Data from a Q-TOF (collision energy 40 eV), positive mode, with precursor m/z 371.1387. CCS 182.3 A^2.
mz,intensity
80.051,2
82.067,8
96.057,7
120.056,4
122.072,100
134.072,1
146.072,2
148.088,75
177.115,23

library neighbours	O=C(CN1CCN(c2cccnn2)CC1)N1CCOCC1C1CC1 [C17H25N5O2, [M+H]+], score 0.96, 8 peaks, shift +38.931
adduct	[M+H]+
formula	C18H19ClN6O
fragments	122.072 C6H8N3+, 96.057 C4H6N3+, 82.067 C5H8N+
groups	tertiary amine, benzene ring, piperazine, aryl chloride
name	3-(4-{2-[3-(4-chlorophenyl)-1,2,4-oxadiazol-5-yl]ethyl}piperazin-1-yl)pyridazine
smiles	Clc1ccc(-c2noc(CCN3CCN(c4cccnn4)CC3)n2)cc1
